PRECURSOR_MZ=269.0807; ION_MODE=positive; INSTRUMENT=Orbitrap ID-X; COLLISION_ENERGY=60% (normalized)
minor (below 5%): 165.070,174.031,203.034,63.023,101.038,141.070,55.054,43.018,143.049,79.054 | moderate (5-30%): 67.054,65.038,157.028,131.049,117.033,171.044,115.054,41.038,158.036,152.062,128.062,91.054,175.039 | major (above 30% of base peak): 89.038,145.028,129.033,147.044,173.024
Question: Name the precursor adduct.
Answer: [M+H-2H2O]+
Question: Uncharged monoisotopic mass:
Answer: 304.0947
Question: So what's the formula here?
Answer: C16H16O6
Question: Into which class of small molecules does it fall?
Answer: Coumarins and derivatives / Furanocoumarins
Question: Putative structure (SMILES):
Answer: CC(C)(O)C(O)COc1c2occc2cc2ccc(=O)oc12
Question: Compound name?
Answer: Heraclenol
Question: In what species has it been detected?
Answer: Skimmia laureola, Rhadinothamnus rudis and 9 more
